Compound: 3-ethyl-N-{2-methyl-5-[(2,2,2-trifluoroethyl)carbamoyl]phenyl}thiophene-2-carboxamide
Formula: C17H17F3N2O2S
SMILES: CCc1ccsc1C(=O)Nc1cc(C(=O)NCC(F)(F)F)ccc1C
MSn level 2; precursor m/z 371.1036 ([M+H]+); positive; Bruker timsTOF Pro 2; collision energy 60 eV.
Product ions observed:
# above 30% of base peak
111.027 [C6H7S+],139.022 [C7H7OS+]
# 5-30%
67.055,77.039 [C6H5+],85.011 [C4H5S+],97.011 [C5H5S+],106.042,121.011
# below 5%
79.055,89.039 [C7H5+],96.004 [C2HF3N+],105.034 [C7H5O+],106.011 [C3H2F2NO+],123.999 [C3HF3NO+],141.018,188.069 [C9H9F3N+]
Ion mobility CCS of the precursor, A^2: 189.9
